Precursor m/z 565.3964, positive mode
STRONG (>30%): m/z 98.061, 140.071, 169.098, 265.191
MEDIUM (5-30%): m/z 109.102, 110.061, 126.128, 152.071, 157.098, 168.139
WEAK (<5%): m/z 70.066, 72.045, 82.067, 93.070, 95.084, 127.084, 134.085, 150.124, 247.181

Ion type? [2M+H]+
Chemical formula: C15H26N2O3
Common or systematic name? N-[(1-hydroxy-2,2-dimethylcyclopentyl)methyl]-2-(6-oxopiperidin-2-yl)acetamide
Candidate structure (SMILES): CC1(C)CCCC1(O)CNC(=O)CC1CCCC(=O)N1
MS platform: Bruker timsTOF Pro 2
CE: 60 eV
CCS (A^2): 234.8
